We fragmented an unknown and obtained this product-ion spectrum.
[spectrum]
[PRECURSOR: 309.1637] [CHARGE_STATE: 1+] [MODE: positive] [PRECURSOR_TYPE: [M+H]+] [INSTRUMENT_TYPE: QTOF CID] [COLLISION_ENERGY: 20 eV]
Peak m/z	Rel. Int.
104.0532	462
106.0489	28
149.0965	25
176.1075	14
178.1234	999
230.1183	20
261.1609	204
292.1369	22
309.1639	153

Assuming [M+H]+, what neutral mass results? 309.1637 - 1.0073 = 308.1564 Da.
Elemental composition C16H24N2O2S (+1.9 ppm, RDBE 6), picked from 28 formulas within 10 ppm.
Major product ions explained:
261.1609 C15H21N2O2+, loss of methanethiol (CH4S)
178.1234 C11H16NO+, loss of C5H9NOS
104.0532 C4H10NS+, loss of C12H15NO2
Answer: C16H24N2O2S, CCOc1ccc2c(c1)CN(C(=O)C(N)CCSC)CC2
